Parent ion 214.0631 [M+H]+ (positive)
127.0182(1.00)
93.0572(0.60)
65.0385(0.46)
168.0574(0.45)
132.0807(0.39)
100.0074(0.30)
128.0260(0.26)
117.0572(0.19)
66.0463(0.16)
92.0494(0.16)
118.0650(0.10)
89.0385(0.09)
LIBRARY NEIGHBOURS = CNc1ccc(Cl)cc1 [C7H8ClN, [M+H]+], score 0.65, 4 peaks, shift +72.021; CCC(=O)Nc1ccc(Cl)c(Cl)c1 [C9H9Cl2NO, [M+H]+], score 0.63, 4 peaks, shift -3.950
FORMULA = C10H12ClNO2
FRAGMENTS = 168.0574 C9H11ClN+; 132.0807 C9H10N+; 128.0260 C6H7ClN+; 118.0650 C8H8N+; 117.0572 C8H7N+; 93.0572 C6H7N+; 92.0494 C6H6N+
NEUTRAL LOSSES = CH2O2 (formic acid (or H2O + CO)) to 168.0574
SMILES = CC(C)(Nc1ccc(Cl)cc1)C(=O)O
INSTRUMENT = Orbitrap ID-X, MSn scans merged into one pseudo-MS2
COLLISION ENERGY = NCE 20/30/40/60 merged
